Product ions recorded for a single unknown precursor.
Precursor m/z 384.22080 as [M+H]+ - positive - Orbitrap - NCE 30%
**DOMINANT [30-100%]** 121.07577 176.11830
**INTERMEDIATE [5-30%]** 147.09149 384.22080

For [M+H]+ the neutral molecule weighs 384.22080 - 1.0073 = 383.2135.
formula_candidates=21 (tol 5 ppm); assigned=C21H26FN5O; error=+3.6 ppm; rdbe=11
Annotated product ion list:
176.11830 C10H14N3+, loss of C11H13FN2O
147.09149 C9H11N2+, loss of C12H16FN3O
121.07577 C7H9N2+, loss of C14H18FN3O
Pretty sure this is CN1CCCN(C(=O)CN2CCN(c3ccccn3)CC2)c2ccc(F)cc21 - formula checks out as C21H26FN5O.
